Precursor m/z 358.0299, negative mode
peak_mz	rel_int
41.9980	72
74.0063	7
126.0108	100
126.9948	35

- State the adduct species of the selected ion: [M+Cl]-
- Which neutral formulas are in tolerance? C9H19ClFNO6S (-0.2 ppm), C13H14ClN5OS (-0.8 ppm), C9H20F2NO3PS2 (+4.6 ppm), C10H21Cl2FNO3P (-4.7 ppm); 42 CHNOPSFCl formulas within 5 ppm
- Which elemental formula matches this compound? C13H14ClN5OS
- Interpreted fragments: 41.9980 CNO-
- What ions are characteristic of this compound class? 41.9980 = cyanate
- Structure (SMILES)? Cc1nnc(N2CC(NC(=O)Nc3cccc(Cl)c3)C2)s1
- Which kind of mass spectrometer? Orbitrap ID-X
- Which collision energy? 60% (normalized)
